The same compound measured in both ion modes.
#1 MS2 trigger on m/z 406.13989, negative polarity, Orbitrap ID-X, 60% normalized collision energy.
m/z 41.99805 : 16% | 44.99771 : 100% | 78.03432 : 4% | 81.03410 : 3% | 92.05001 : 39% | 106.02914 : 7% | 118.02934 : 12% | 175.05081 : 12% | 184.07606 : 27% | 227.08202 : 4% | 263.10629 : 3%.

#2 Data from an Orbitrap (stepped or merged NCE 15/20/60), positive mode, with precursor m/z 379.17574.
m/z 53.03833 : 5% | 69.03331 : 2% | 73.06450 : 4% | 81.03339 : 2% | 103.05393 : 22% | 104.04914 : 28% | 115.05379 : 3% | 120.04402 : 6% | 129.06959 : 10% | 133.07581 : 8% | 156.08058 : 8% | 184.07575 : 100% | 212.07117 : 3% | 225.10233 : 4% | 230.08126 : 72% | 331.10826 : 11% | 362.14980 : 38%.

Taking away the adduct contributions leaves 361.1417 from 406.13989 as [M+HCOO]-; 361.1419 from 379.17574 as [M+NH4]+.
Q: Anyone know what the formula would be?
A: C21H19N3O3
Q: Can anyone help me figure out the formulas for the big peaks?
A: from the [M+HCOO]- precursor, 184.07606 C12H10NO-, 175.05081 C9H7N2O2-, 118.02934 C7H4NO-, 92.05001 C6H6N-, 41.99805 CNO-
Q: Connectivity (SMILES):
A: CNC(=O)c1cccc(NC(=O)c2nc(-c3ccccc3)oc2C2CC2)c1
